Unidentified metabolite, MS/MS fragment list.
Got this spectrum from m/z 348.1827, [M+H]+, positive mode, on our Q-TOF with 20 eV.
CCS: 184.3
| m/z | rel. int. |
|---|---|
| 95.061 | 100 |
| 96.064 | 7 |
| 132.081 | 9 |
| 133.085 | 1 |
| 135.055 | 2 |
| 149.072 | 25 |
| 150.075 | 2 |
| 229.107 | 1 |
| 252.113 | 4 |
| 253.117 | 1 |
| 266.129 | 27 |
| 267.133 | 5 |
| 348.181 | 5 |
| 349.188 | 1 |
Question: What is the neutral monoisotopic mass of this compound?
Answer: 347.1746
Question: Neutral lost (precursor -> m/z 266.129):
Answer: C4H6N2
Question: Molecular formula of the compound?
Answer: C20H21N5O
Question: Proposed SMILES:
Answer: CN(Cc1cnn(C)c1)c1ncccc1C(=O)N1CCc2ccccc21
